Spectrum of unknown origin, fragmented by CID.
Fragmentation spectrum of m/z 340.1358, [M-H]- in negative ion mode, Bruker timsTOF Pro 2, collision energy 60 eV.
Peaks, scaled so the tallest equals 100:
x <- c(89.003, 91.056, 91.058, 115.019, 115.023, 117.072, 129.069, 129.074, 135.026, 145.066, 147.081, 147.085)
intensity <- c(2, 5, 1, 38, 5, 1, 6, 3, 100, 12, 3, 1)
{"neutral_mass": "341.1427", "fragments": "145.066 C10H9O-, 135.026 C8H4FO-, 129.069 C10H9-, 115.019 C8H3O-, 91.056 C7H7-", "formula": "C20H20FNO3", "groups": "amide, alcohol, benzene ring, furan, aryl fluoride", "smiles": "Cc1ccc(CC(CO)CNC(=O)c2cc3cc(F)ccc3o2)cc1"}
